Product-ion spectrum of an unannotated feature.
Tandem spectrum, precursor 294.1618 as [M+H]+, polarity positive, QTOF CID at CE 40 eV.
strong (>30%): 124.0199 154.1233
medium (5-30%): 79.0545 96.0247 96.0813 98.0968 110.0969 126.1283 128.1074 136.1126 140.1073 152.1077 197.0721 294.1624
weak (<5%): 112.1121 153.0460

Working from [M+H]+: M = 294.1618 - 1.0073 = 293.1545 Da.
Candidate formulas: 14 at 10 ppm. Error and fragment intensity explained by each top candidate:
C16H24NO2P +0.2 ppm, 73%
C15H20FN3O2 +1.9 ppm, 98%
C18H19N3O +5.8 ppm, 77%
C10H23N5O3S +8.1 ppm, 98%
Fragments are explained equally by C15H20FN3O2 and C10H23N5O3S; identified formula C15H20FN3O2 (+1.9 ppm, RDBE 7).
Key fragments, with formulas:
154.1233 C9H16NO+, loss of C6H5FN2O
140.1073 C8H14NO+, loss of C7H7FN2O
136.1126 C9H14N+, loss of C6H7FN2O2
128.1074 C7H14NO+, loss of C8H7FN2O
126.1283 C8H16N+, loss of C7H5FN2O2
124.0199 C6H3FNO+, loss of C9H18N2O
110.0969 C7H12N+, loss of C8H9FN2O2
98.0968 C6H12N+, loss of C9H9FN2O2
96.0813 C6H10N+, loss of C9H11FN2O2
Fragment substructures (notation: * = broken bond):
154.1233 *CC1CN2CCCCC2CO1
140.1073 *C1CN2CCCCC2CO1
128.1074 *CN1CCCCC1CO*
124.0199 *C(=O)c1ccncc1F
Answer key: 3-fluoro-N-({octahydropyrido[2,1-c][1,4]oxazin-3-yl}methyl)pyridine-4-carboxamide (C15H20FN3O2); SMILES C1C(CNC(=O)c2ccncc2F)OCC2CCCCN12
